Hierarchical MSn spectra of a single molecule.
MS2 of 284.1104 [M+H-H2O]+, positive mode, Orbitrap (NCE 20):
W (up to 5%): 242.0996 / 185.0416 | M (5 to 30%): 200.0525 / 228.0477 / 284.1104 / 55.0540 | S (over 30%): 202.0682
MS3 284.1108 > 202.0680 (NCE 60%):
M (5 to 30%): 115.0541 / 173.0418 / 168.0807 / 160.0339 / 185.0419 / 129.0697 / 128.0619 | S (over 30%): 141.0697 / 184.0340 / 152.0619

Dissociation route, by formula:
C17H18NOS+ -(C5H6O)-> C12H12NS+
formula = C17H19NO2S
smiles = C(NC(=O)CC1CC1)C(O)c1ccc(-c2cccs2)cc1
